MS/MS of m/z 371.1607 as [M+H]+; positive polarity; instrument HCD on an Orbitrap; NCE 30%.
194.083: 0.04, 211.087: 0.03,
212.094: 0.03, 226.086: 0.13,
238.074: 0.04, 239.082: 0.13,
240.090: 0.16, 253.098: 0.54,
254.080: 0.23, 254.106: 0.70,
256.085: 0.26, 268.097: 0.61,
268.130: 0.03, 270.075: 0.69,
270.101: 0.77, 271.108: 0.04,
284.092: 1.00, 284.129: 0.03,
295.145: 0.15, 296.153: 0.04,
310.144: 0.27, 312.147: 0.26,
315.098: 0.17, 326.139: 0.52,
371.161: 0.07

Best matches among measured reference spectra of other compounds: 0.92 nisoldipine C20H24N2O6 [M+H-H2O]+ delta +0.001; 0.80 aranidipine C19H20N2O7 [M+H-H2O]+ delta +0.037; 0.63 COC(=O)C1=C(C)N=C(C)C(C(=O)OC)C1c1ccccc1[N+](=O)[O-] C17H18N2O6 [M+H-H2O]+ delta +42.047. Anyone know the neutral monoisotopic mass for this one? 370.1529. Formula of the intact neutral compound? C20H22N2O5. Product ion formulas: 326.139 C19H20NO4+; 310.144 C19H20NO3+; 284.092 C16H14NO4+; 270.101 C15H14N2O3+; 268.097 C16H14NO3+; 256.085 C14H12N2O3+; 254.106 C15H14N2O2+; 253.098 C15H13N2O2+. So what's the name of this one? Dehydronitrosonisoldipine. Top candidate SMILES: COC(=O)c1c(C)nc(C)c(C(=O)OCC(C)C)c1-c1ccccc1N=O.
